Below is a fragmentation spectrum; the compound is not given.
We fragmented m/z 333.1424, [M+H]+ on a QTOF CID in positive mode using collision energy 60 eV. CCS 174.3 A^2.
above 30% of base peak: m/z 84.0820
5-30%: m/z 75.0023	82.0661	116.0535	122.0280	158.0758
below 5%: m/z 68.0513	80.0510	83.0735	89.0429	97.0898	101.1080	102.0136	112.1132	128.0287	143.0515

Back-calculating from [M+H]+, 333.1424 - 1.0073 yields a neutral mass of 332.1351 Da.
Accurate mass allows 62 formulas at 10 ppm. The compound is C13H24N4O2S2 (+3.2 ppm, 4 rings plus double bonds).
Candidate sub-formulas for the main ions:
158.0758 C6H12N3S+, loss of C7H13NO2S
122.0280 C3H8NO2S+, loss of C10H17N3S
116.0535 C5H10NS+, loss of C8H15N3O2S
84.0820 C5H10N+, loss of C8H15N3O2S2; tetrahydropyridinium (piperidine type)
83.0735 C5H9N+, loss of C8H16N3O2S2
82.0661 C5H8N+, loss of C8H17N3O2S2
80.0510 C5H6N+, loss of C8H19N3O2S2
Possible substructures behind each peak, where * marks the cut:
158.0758 *Nc1nc(C(C)(C)C)ns1
84.0820 *C1CCN(*)CC1
83.0735 *C1CCN(*)CC1
82.0661 *C1CCN(*)CC1
Verdict: CCS(=O)(=O)N1CCC(Nc2nc(C(C)(C)C)ns2)CC1 (formula C13H24N4O2S2).
